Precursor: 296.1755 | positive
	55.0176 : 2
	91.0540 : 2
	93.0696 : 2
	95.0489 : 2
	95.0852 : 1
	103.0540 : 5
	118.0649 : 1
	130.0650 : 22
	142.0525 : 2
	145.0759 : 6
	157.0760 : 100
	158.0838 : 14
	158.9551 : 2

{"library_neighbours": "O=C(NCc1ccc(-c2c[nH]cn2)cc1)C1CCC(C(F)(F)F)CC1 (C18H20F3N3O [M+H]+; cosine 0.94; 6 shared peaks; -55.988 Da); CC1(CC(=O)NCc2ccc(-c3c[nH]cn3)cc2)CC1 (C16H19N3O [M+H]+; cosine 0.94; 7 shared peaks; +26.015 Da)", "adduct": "[M+H]+", "candidate_formulas": "C18H21N3O (-0.8 ppm), C10H23ClFN7 (-1.8 ppm), C11H18FN9 (+4.4 ppm); 7 CHNOPSFCl formulas within 5 ppm", "formula": "C18H21N3O", "smiles": "c1cc(-c2cnc[nH]2)ccc1CNC(=O)C1CC12CCCC2", "instrument": "Orbitrap ID-X", "collision_energy": "60% (normalized)"}
